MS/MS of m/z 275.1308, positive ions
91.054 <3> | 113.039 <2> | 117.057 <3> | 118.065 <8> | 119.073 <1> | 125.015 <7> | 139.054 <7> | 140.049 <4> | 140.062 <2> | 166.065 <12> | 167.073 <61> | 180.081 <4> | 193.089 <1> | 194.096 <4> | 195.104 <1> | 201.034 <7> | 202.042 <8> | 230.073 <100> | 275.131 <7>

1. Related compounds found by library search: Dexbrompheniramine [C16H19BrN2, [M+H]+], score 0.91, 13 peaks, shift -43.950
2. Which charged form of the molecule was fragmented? [M+H]+
3. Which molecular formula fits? C16H19ClN2
4. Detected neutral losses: C2H7N (dimethylamine or ethylamine) to 230.073
5. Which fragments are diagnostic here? 125.015 = chlorobenzyl; 91.054 = benzyl/tropylium
6. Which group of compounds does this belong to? Pheniramines
7. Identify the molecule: Dexchlorpheniramine
8. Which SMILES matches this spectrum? CN(C)CCC(c1ccc(Cl)cc1)c1ccccn1
9. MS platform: Orbitrap ID-X, MSn scans merged into one pseudo-MS2
10. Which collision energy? merged NCE 15/20/40/60
